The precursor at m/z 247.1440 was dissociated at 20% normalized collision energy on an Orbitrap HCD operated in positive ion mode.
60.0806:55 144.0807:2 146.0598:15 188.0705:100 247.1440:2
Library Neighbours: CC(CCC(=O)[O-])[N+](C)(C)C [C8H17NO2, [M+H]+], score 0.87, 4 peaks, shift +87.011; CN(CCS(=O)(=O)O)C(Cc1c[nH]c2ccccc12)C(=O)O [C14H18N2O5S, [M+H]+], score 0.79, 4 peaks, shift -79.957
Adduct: [M]+
Formula: C14H19N2O2+
Precursor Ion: C14H19N2O2+
Fragments: 188.0705 C11H10NO2+; 60.0806 C3H10N+
Diagnostic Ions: 60.0806 = protonated trimethylamine
Class: Organic acids and derivatives > Carboxylic acids and derivatives > Amino acids, peptides, and analogues
Smiles: C[N+](C)(C)C(Cc1c[nH]c2ccccc12)C(=O)O
Name: Hypaphorine
